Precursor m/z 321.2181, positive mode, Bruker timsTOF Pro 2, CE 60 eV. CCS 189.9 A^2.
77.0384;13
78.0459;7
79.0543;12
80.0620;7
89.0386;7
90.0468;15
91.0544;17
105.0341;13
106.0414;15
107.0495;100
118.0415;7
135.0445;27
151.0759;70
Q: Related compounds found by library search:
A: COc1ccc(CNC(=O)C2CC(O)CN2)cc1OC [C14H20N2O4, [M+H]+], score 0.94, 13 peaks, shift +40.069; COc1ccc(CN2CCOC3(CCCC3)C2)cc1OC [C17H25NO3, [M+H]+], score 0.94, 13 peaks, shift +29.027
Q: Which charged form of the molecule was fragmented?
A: [M+H]+
Q: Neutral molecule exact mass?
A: 320.2100
Q: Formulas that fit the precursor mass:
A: C11H28N8OS (+0.5 ppm), C15H29FN2O4 (-1.0 ppm), C18H28N2O3 (+2.6 ppm); 15 CHNOPSFCl formulas within 10 ppm
Q: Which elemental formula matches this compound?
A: C18H28N2O3
Q: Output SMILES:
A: c1(OC)ccc(CNCCC(=O)NC2CCCCC2)cc1OC
